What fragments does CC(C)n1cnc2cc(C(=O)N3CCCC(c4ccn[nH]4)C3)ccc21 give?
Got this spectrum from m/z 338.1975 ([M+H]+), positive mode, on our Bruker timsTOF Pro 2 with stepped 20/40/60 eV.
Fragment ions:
strong (>30%): 145.041 187.087 338.198
medium (5-30%): 117.045
weak (<5%): 90.034
